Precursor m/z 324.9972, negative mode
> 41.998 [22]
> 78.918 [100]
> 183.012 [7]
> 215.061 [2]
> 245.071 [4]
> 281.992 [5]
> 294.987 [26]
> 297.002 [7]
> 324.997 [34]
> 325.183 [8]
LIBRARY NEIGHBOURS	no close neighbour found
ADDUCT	[M-H]-
NEUTRAL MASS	326.0055
FORMULA	C16H11BrN2O
FRAGMENTS	297.002 C15H10BrN2-; 294.987 C15H8BrN2-; 281.992 C15H9BrN-; 245.071 C16H9N2O-; 78.918 Br-; 41.998 CNO-
NEUTRAL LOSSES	CO (carbon monoxide) to 297.002, CH2O (formaldehyde) to 294.987, CHNO (isocyanic acid) to 281.992, BrH (hydrogen bromide) to 245.071
DIAGNOSTIC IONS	78.918 = bromide, 41.998 = cyanate
GROUPS	lactam, benzene ring, indole, aryl bromide
NAME	kenpaullone
SMILES	O=C1Cc2c([nH]c3ccc(Br)cc23)-c2ccccc2N1
INSTRUMENT	Orbitrap ID-X
COLLISION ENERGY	NCE 45
